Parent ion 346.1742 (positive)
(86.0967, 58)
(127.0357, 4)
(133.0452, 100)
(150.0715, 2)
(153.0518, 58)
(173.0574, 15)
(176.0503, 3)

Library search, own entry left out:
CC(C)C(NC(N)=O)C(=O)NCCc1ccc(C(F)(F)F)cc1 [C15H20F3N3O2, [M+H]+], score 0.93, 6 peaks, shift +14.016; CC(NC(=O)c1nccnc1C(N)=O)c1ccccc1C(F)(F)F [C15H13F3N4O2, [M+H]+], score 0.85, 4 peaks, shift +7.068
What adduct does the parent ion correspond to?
[M+H]+
Mass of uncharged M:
345.1664
Elemental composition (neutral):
C16H22F3N3O2
Top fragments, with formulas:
173.0574 C9H8F3+, 133.0452 C9H6F+, 127.0357 C7H5F2+, 86.0967 C5H12N+
Key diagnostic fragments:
86.0967 = leucine/isoleucine immonium
What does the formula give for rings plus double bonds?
6
Contained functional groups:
amide, urea, benzene ring, trifluoromethyl
Elucidated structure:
CC(C)CC(NC(N)=O)C(=O)NCCc1ccc(C(F)(F)F)cc1
Which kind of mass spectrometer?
Bruker timsTOF Pro 2
CE:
60 eV
Collision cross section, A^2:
175.8
